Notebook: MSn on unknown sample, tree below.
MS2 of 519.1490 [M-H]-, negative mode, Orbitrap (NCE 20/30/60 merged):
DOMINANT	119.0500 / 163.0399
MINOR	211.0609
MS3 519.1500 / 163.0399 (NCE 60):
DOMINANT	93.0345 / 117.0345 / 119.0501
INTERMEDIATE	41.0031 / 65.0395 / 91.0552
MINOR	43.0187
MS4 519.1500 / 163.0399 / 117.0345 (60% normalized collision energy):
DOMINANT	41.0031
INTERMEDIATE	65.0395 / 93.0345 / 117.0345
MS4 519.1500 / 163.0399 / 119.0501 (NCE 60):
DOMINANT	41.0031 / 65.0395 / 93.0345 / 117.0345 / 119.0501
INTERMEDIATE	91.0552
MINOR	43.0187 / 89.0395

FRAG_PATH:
C25H27O12-, minus C16H20O9 gives C9H7O3-, minus CH2O2 gives C8H5O-
C25H27O12-, minus C16H20O9 gives C9H7O3-, minus CO2 gives C8H7O-
1. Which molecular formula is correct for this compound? C25H28O12
2. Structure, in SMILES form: COc1cc(C(=O)OCC2OC(Oc3ccccc3C=CC(=O)O)C(O)C(O)C2O)cc(OC)c1OC
